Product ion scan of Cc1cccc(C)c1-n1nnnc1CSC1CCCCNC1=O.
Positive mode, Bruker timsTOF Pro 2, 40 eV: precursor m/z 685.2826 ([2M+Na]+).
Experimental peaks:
<mz>135.0659 166.0297 195.0564 207.0565 280.1424 354.1364</mz>
<intensity>3 7 4 3 5 100</intensity>
